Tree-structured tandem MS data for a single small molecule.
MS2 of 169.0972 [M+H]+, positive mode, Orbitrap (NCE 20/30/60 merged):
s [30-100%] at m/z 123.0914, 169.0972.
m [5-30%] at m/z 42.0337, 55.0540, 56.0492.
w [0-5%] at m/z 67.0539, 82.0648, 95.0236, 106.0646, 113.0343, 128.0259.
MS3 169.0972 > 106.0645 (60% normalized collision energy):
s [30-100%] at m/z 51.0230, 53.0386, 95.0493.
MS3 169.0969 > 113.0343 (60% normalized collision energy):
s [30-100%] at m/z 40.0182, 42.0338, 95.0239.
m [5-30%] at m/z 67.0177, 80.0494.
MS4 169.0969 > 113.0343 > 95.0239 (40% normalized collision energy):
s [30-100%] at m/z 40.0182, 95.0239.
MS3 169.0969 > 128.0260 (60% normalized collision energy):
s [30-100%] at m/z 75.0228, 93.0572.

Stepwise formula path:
C8H13N2O2+ -(CH5NO2)-> C7H8N+
C8H13N2O2+ -(C4H8)-> C4H5N2O2+ -(H2O)-> C4H3N2O+
{"formula": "C8H12N2O2", "smiles": "Cc1nn(CC(=O)O)c(C)c1C"}
